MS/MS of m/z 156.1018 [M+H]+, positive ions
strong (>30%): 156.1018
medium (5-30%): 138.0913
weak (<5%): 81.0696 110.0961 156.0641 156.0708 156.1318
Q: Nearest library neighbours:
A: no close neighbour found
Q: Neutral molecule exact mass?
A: 155.0946
Q: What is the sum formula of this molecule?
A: C8H13NO2
Q: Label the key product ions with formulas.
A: 138.0913 C8H12NO+
Q: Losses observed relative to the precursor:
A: H2O (water) to 138.0913
Q: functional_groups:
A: carboxylic acid; secondary amine; piperidine
Q: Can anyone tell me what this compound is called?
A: 3-AZABICYCLO[3.2.1]OCTANE-8-CARBOXYLIC ACID
Q: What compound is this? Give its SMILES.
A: O=C(O)C1C2CCC1CNC2
Q: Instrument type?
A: Orbitrap ID-X
Q: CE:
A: NCE 20%
